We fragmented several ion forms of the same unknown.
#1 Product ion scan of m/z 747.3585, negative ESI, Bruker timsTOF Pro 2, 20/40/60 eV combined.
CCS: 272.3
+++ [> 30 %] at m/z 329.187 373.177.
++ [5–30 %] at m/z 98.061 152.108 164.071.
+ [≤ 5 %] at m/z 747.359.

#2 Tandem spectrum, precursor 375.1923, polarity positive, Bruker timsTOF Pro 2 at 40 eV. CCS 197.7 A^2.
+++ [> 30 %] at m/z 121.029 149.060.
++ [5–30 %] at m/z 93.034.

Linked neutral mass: 374.1829 from 747.3585 as [2M-H]-, 374.1850 from 375.1923 as [M+H]+
formula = C20H26N2O5
fragments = from the [M+H]+ precursor, 149.060 C9H9O2+, 121.029 C7H5O2+, 93.034 C6H5O+
smiles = CCOc1ccc(C(=O)N2CCC(NC(=O)C3(C(=O)O)CCC3)CC2)cc1
name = 1-{[1-(4-ethoxybenzoyl)piperidin-4-yl]carbamoyl}cyclobutane-1-carboxylic acid
